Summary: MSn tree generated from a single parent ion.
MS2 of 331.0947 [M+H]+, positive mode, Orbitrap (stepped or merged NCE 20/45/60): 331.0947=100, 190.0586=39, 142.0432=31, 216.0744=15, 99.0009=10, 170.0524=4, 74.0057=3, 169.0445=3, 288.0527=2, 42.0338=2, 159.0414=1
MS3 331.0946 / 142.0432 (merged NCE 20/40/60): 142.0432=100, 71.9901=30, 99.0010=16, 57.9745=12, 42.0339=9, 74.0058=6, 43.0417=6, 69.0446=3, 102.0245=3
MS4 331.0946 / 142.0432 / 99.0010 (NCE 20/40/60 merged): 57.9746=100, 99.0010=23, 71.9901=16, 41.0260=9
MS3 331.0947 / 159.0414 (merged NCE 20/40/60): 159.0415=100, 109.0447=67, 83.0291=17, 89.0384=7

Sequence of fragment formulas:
C12H14F3N6S+, minus C7H6F3N3 gives C5H8N3S+, minus C2H5N gives C3H3N2S+
Molecular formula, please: C12H13F3N6S
Best-matching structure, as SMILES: c1cnc(N2CCN(c3nnc(C)s3)CC2)nc1C(F)(F)F
